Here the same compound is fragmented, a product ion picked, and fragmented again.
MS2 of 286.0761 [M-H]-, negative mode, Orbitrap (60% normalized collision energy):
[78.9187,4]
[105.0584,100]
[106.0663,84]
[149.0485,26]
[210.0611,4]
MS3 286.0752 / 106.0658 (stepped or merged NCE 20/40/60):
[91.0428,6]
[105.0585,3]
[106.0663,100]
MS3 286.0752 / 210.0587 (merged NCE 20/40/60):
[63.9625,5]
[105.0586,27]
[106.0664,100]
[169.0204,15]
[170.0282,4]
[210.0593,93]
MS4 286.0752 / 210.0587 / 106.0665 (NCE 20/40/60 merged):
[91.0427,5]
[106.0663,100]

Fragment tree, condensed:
C12H16NO5S-, minus C5H8O5S gives C7H8N-
C12H16NO5S-, minus C2H4O3 gives C10H12NO2S-, minus C3H4O2S gives C7H8N-
Formula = C12H17NO5S
Name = 4-(2-methoxypropanesulfonamido)-2-methylbenzoic acid
Smiles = COC(C)CS(=O)(=O)Nc1ccc(C(=O)O)c(C)c1
